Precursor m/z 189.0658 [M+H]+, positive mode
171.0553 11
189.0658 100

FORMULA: C10H8N2O2
SMILES: O=C(O)c1cc(-c2ccccc2)n[nH]1
INSTRUMENT: Orbitrap ID-X
COLLISION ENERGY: NCE 20
